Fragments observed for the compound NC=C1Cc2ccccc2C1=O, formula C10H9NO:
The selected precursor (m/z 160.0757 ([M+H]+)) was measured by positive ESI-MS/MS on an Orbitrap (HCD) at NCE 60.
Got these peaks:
115.0541 | 100 "C9H7+"
91.0541 | 10 "C7H7+"
80.0245 | 5
117.0573 | 4 "C8H7N+"
142.0652 | 3 "C10H8N+"
89.0384 | 3 "C7H5+"
65.0010 | 3
